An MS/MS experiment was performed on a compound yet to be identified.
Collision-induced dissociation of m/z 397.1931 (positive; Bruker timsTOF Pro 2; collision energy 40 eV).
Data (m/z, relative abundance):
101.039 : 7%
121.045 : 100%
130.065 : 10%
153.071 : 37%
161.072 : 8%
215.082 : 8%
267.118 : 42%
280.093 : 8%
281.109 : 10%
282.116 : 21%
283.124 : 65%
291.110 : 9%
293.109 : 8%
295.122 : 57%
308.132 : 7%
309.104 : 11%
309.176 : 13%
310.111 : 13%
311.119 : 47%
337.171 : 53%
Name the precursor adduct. [M+H]+. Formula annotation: C23H25FN2O3. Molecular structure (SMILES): COC(C)(C(=O)Nc1ccc2c(c1)CCC(=O)N2CC1CC1)c1ccccc1F.
